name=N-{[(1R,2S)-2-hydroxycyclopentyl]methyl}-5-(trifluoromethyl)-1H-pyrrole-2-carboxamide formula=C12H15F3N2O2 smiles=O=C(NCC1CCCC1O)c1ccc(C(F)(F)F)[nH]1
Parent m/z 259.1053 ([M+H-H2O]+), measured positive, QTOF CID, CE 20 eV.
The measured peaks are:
strong (>30%): 98.0970 [C6H12N+] 162.0171 [C6H3F3NO+] 191.0432 [C7H6F3N2O+] 259.1057 [C12H14F3N2O+]
medium (5-30%): 81.0700 [C6H9+]
